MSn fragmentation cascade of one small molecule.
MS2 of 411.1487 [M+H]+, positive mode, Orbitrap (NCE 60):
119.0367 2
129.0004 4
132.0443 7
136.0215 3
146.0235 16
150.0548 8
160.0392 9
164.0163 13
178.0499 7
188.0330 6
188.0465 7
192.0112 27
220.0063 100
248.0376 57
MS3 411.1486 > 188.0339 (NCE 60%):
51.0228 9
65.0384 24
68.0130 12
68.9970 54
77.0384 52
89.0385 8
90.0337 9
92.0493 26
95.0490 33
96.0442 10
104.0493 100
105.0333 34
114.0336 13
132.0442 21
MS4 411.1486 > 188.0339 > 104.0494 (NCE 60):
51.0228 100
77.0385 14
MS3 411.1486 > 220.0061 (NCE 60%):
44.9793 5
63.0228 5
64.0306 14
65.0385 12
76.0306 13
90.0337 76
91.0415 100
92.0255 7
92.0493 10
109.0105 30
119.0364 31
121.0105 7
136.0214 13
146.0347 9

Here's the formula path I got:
C21H23N4O3S+ -(C11H17N3S)-> C10H6NO3+ -(C3O3)-> C7H6N+
C21H23N4O3S+ -(C11H17N3)-> C10H6NO3S+
formula: C21H22N4O3S
smiles: O=C(Nc1cccc(C(=O)N2CCN(c3ccccn3)CC2)c1)C1=CSCCO1
name: N-{3-[4-(PYRIDIN-2-YL)PIPERAZINE-1-CARBONYL]PHENYL}-5,6-DIHYDRO-1,4-OXATHIINE-2-CARBOXAMIDE
